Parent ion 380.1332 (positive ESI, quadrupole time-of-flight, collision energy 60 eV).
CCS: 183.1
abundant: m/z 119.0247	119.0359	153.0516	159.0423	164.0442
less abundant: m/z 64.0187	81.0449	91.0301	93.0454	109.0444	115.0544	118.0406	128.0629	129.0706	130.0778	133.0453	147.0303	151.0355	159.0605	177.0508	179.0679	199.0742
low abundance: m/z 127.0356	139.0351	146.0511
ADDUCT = [M+H]+
NEUTRAL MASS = 379.1256
CANDIDATE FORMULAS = C13H22ClN5O6 (+0.2 ppm), C17H16F3N5O2 (+0.8 ppm), C14H17F4N5O3 (-2.2 ppm), C11H21N7O6S (-3.9 ppm), C19H17N5O4 (-5.6 ppm); 111 CHNOPSFCl formulas within 10 ppm
FORMULA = C17H16F3N5O2
PRECURSOR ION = C17H17F3N5O2+
FRAGMENTS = 159.0423 C8H6F3+, 153.0516 C9H7F2+, 109.0444 C7H6F+
RDBE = 11
NAME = N-(3-hydroxy-2-{[4-(trifluoromethyl)phenyl]methyl}propyl)-1H-[1,2,3]triazolo[4,5-b]pyridine-5-carboxamide
SMILES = O=C(NCC(CO)Cc1ccc(C(F)(F)F)cc1)c1ccc2[nH]nnc2n1
